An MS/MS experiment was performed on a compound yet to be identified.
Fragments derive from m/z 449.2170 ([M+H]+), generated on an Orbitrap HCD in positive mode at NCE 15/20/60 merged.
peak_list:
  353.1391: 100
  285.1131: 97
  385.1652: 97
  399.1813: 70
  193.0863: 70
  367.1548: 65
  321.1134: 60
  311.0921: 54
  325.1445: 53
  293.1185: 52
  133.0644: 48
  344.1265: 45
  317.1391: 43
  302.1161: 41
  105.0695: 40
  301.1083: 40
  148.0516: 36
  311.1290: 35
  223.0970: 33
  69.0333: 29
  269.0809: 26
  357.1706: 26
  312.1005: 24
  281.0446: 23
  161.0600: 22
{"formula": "C24H32O8", "smiles": "C=CCC1=CC2(OC)C(=O)C(OC)(OC)C1C1C(OC)(OC)C(=O)C(OC)=CC12CC=C", "name": "Asatone"}
